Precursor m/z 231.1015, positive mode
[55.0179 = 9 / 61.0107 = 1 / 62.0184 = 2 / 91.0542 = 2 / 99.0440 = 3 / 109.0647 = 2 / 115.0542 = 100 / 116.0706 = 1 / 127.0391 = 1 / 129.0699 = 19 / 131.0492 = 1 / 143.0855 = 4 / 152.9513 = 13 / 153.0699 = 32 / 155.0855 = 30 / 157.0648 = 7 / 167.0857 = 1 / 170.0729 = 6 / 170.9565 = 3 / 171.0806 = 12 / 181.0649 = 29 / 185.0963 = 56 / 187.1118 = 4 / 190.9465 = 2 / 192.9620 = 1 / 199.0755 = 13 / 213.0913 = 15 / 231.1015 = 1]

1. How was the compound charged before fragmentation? [M+H]+
2. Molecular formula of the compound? C14H14O3
3. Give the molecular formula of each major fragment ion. 213.0913 C14H13O2+, 199.0755 C13H11O2+, 185.0963 C13H13O+, 181.0649 C13H9O+, 155.0855 C12H11+, 153.0699 C12H9+, 129.0699 C10H9+, 115.0542 C9H7+
4. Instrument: Orbitrap ID-X
5. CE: NCE 20%
